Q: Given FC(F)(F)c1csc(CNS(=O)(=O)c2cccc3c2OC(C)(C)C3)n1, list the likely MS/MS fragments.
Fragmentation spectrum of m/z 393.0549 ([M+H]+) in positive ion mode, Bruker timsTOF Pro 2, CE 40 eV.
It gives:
m/z 119.086 intensidad 100
m/z 91.055 intensidad 57
m/z 147.081 intensidad 54
m/z 146.073 intensidad 32
m/z 193.032 intensidad 31
m/z 211.043 intensidad 26
m/z 163.076 intensidad 17
m/z 132.057 intensidad 16
m/z 165.994 intensidad 16
m/z 117.070 intensidad 13
m/z 168.996 intensidad 12
m/z 131.050 intensidad 11
m/z 129.070 intensidad 9
m/z 107.050 intensidad 9
m/z 135.081 intensidad 9
m/z 145.065 intensidad 6
